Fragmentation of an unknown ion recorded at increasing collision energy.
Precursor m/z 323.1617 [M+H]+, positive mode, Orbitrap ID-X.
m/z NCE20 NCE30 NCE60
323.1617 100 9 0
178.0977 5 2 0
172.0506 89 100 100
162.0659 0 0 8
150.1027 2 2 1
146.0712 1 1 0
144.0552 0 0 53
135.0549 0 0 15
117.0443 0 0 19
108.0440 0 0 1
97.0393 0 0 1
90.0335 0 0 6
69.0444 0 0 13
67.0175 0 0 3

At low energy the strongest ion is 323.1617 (C17H19N6O+), but at high energy 172.0506 (C9H6N3O+) outgrows it.
Anyone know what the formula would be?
C17H18N6O
Report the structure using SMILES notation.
O=C(c1ccc(-n2cccn2)nc1)N1CCCC(c2ccn[nH]2)C1
